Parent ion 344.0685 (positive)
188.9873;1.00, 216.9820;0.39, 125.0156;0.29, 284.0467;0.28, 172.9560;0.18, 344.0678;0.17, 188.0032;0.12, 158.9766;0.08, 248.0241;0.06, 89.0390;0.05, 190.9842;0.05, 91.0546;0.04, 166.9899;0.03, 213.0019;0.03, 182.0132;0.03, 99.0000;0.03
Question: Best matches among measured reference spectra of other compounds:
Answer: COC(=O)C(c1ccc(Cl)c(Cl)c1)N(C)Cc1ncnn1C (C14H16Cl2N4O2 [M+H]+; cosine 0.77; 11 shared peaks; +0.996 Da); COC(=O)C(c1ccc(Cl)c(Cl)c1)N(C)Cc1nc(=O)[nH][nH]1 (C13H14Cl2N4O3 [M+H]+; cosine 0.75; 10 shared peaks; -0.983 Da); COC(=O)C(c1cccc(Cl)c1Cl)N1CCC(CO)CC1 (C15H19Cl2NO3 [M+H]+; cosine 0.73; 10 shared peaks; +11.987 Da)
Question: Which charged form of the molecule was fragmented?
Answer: [M+H]+
Question: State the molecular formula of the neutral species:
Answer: C13H15Cl2N5O2
Question: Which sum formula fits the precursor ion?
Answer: C13H16Cl2N5O2+
Question: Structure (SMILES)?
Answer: COC(=O)C(c1ccc(Cl)c(Cl)c1)N(C)Cc1nnn(C)n1
Question: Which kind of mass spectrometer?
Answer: Bruker timsTOF Pro 2
Question: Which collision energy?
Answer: stepped 20/40/60 eV
Question: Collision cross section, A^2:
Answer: 176.5
